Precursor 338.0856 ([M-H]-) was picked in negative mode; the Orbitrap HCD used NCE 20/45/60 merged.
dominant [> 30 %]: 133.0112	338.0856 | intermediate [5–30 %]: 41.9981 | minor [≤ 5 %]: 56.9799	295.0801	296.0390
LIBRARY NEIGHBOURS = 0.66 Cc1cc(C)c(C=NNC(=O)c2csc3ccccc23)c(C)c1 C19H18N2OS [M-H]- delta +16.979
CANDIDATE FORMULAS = C19H17NO3S (-0.1 ppm), C10H19FN5O3PS (-0.4 ppm), C9H13ClF3N9 (-1.7 ppm), C7H17F4N7S2 (+1.7 ppm); 37 CHNOPSFCl formulas within 5 ppm
FORMULA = C19H17NO3S
FRAGMENTS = 133.0112 C8H5S-; 41.9981 CNO-
DIAGNOSTIC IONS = 41.9981 = cyanate
SMILES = CCCOC(=O)c1ccc(NC(=O)c2csc3ccccc23)cc1
NAME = propyl 4-[(1-benzothien-3-ylcarbonyl)amino]benzoate
